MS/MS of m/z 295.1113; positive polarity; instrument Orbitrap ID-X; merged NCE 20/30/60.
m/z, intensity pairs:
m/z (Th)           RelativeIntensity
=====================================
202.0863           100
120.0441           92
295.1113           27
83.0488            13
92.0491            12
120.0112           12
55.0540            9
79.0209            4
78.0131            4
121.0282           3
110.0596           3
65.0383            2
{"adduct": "[M+H]+", "formula": "C14H18N2O3S", "groups": "amide; benzene ring", "smiles": "CC1CC1C(=O)Nc1ccc(C(=O)N=S(C)(C)=O)cc1"}
